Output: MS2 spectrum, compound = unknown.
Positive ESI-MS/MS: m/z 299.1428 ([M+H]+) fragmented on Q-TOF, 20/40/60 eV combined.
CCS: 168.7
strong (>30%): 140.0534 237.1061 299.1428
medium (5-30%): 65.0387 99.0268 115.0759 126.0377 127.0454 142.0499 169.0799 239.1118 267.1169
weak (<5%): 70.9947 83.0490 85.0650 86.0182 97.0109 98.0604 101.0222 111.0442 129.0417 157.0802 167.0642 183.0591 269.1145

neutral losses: CH4O (methanol) to 267.1169
formula: C14H22N2O3S
groups: amide; methoxy; thiazole
smiles: COC1(C(=O)NCCc2sc(C)nc2C)CCOCC1
